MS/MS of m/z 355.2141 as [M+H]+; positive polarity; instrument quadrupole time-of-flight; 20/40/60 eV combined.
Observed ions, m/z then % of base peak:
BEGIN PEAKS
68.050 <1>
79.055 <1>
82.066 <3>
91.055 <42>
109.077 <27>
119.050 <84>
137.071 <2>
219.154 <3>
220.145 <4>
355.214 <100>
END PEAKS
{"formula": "C20H26N4O2", "smiles": "Cc1cc(C)n(CC(=O)N2CCC(NC(=O)c3ccccc3C)CC2)n1", "name": "N-{1-[2-(3,5-dimethyl-1H-pyrazol-1-yl)acetyl]piperidin-4-yl}-2-methylbenzamide"}
